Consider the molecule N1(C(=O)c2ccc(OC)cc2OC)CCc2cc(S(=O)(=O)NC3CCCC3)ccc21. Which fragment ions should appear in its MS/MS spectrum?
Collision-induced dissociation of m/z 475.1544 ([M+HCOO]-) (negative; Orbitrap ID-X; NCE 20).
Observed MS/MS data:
44.9978/19
429.0764/6
429.1485/100 C22H25N2O5S-
